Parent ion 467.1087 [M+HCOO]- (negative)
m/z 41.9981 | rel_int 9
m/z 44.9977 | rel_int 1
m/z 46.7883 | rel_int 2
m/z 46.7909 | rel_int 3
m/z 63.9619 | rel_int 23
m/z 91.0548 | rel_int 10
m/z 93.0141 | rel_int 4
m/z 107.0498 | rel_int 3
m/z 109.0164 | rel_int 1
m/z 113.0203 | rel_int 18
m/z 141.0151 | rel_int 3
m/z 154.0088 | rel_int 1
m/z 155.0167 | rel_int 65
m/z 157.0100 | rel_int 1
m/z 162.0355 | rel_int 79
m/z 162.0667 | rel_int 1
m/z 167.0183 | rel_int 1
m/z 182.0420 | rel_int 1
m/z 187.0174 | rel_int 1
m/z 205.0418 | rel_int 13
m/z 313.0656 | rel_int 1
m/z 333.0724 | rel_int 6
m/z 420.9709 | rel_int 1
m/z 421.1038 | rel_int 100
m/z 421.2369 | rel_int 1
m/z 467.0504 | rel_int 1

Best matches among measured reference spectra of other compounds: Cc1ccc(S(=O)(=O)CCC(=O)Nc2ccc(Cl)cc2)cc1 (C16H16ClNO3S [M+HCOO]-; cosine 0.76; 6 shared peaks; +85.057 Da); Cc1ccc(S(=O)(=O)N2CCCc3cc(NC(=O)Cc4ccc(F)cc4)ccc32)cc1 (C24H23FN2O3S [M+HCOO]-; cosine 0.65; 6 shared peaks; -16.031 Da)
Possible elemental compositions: C20H20F2N2O4S (-1.6 ppm), C16H29Cl2FO5S (+1.9 ppm), C12H19ClF4N6O4 (+3.0 ppm); 126 CHNOPSFCl formulas within 5 ppm
What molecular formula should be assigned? C20H20F2N2O4S
Fragment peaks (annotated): 421.1038 C20H19F2N2O4S-, 155.0167 C7H7O2S-, 63.9619 O2S-
RDB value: 11
Propose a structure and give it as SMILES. Cc1ccc(S(=O)(=O)CCCN2C(=O)NC(C)(c3ccc(F)cc3F)C2=O)cc1
Instrument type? Orbitrap ID-X
Which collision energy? NCE 15/20/60 merged
